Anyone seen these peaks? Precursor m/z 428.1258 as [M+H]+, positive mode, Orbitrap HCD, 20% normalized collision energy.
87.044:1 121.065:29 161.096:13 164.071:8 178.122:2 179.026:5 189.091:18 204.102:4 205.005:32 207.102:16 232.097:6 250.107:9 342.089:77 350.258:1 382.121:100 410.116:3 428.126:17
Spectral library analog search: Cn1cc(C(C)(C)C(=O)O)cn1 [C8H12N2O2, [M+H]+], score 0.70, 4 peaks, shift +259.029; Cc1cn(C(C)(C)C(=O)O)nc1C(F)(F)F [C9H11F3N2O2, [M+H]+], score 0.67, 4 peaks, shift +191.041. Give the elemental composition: C23H22ClNO5. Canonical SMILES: CC(C)(Oc1ccc(CCNC(=O)c2ccc(-c3ccc(Cl)cc3)o2)cc1)C(=O)O.
